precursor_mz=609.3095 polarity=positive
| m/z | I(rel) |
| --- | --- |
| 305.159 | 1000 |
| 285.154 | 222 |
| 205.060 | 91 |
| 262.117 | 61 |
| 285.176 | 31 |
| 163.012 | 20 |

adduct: [2M+H]+
formula: C13H19F3N4O
rdbe: 5
instrument: Bruker timsTOF Pro 2
collision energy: 40 eV
ccs: 238.2
